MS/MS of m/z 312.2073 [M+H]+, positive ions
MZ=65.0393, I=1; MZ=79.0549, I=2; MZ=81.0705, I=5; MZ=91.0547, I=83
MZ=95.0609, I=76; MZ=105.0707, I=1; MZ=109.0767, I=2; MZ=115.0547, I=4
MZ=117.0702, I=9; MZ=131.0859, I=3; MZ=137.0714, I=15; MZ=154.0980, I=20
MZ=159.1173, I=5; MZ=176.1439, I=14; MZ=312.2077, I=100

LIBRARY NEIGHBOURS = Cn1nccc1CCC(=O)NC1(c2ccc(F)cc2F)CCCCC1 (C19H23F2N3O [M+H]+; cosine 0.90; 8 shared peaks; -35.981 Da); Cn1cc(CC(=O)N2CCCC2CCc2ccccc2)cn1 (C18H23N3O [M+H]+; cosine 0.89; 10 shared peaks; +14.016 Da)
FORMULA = C19H25N3O
PRECURSOR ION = C19H26N3O+
DIAGNOSTIC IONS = 91.0547 = benzyl/tropylium
SMILES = Cn1cc(CCC(=O)NCC2(Cc3ccccc3)CCC2)cn1
NAME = N-[(1-benzylcyclobutyl)methyl]-3-(1-methyl-1H-pyrazol-4-yl)propanamide
INSTRUMENT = Bruker timsTOF Pro 2
COLLISION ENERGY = 20/40/60 eV combined
CCS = 179.4
